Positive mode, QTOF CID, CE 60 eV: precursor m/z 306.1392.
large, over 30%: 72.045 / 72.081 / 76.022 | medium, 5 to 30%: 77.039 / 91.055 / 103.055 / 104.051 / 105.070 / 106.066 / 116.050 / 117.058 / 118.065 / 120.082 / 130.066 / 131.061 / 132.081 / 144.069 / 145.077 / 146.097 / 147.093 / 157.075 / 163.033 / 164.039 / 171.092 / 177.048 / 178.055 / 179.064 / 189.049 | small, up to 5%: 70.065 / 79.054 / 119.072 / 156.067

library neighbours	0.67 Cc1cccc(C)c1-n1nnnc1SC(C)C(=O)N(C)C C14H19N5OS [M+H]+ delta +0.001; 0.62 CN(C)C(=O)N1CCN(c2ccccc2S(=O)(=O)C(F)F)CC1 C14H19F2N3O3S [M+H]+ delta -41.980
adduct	[M+H]+
formula	C14H19N5OS
precursor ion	C14H20N5OS+
fragments	105.070 C8H9+; 104.051 C4H10NS+; 103.055 C8H7+; 91.055 C7H7+; 77.039 C6H5+; 72.081 C4H10N+; 72.045 C3H6NO+; 70.065 C4H8N+
smiles	c1c(C)ccc(-n2nnnc2SC(C)C(=O)N(C)C)c1C
